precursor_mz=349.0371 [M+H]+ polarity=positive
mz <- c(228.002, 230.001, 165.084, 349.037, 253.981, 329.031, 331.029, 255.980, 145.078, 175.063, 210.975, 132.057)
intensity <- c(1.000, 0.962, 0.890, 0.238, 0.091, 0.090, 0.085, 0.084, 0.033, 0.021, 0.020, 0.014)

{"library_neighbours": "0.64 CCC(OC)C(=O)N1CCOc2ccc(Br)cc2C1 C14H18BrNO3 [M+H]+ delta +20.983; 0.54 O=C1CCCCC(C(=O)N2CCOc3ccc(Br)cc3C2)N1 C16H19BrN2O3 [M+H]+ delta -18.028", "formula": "C13H15BrF2N2O2", "fragments": "253.981 C10H9BrNO2+; 228.002 C9H11BrNO+; 165.084 C6H11F2N2O+", "rdbe": "6", "groups": "urea, benzene ring, aryl bromide", "smiles": "CC(F)(F)CNC(=O)N1CCOc2cc(Br)ccc2C1", "instrument": "Bruker timsTOF Pro 2", "collision_energy": "20 eV", "ccs": "164.9"}
